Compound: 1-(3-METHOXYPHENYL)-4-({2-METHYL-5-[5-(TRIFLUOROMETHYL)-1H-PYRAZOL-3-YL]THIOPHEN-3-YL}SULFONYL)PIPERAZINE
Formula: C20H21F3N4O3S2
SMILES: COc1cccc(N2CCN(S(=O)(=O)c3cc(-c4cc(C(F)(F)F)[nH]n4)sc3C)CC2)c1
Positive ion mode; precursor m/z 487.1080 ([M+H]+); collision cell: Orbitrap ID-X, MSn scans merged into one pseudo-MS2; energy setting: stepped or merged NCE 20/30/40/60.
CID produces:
Abundant, > 30 %: 150.0912 | Less abundant, 5–30 %: 92.0256,92.0493,107.0728,135.0678,177.1022,192.1257,487.1079
